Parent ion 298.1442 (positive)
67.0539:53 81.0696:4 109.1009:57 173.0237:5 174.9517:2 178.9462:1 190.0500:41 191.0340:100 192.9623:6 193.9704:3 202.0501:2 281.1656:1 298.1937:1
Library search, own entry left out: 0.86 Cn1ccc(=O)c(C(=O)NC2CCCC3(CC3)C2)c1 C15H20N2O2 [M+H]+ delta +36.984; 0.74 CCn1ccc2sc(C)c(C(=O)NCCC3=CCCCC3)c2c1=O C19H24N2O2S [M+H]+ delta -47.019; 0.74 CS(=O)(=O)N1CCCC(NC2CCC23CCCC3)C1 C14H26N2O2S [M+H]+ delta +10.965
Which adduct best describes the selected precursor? [M+H-H2O]+
Possible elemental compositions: C11H21N7O2S (-0.8 ppm), C18H21NO4 (+1.4 ppm), C13H24F3NO2S (-1.6 ppm), C15H22FNO5 (-2.3 ppm); 16 CHNOPSFCl formulas within 5 ppm
Identify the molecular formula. C18H21NO4
Exercise: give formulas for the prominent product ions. 190.0500 C10H8NO3+; 173.0237 C10H5O3+; 109.1009 C8H13+; 81.0696 C6H9+; 67.0539 C5H7+
What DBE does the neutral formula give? 9
Contained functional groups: amide; alcohol; benzene ring
Translate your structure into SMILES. O=C(NCC1(O)CCCCCC1)c1cc2ccccc2oc1=O
MS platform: Orbitrap ID-X
CE: NCE 30
